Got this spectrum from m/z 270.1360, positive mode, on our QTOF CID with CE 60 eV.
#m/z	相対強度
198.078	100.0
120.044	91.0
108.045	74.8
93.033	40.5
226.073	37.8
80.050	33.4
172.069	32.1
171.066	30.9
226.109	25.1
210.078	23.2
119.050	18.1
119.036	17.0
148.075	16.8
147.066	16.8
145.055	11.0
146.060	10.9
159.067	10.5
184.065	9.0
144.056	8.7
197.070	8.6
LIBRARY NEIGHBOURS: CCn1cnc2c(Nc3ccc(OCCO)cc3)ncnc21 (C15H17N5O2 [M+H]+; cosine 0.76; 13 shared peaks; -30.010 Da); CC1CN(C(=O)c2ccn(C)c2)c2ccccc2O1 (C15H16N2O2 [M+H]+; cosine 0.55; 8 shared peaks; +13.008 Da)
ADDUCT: [M+H]+
FORMULA: C14H15N5O
FRAGMENTS: 198.078 C10H8N5+, 120.044 C7H6NO+, 108.045 C6H6NO+
GROUPS: methoxy, aniline nitrogen, benzene ring, imidazole, pyrimidine
SMILES: CCn1cnc2c(Nc3ccc(OC)cc3)ncnc21
